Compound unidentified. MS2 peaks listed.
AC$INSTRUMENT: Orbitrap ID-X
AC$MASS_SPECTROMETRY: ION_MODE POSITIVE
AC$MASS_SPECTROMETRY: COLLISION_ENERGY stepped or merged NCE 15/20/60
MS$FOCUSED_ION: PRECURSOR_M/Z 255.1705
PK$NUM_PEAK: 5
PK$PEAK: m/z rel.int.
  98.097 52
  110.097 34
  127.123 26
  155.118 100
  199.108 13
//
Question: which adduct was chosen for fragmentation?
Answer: [M+H]+
Question: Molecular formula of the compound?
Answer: C13H22N2O3
Question: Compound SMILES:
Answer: CC(C)(C)OC(=O)N1CCCCC12CCNC2=O
